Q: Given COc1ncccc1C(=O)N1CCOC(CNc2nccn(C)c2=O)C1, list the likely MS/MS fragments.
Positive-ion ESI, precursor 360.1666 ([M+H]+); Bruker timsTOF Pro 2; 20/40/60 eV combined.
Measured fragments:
S, over 30%: 136.0398 [C7H6NO2+] 360.1673 [C17H22N5O4+]
M, 5 to 30%: 78.0341 [C5H4N+] 164.0823 [C8H10N3O+] 80.0498 [C5H6N+] 182.0925 [C8H12N3O2+]
W, up to 5%: 108.0448 [C6H6NO+] 138.0663 [C6H8N3O+]
CCS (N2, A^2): 182.6
